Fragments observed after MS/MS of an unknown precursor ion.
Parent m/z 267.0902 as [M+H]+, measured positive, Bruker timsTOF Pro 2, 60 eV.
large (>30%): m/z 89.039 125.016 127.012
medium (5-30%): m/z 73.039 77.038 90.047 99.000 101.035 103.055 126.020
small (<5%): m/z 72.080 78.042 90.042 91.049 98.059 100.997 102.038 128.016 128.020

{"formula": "C13H15ClN2O2", "smiles": "O=C1CNC(=O)N1CC(C)(C)c1cccc(Cl)c1"}
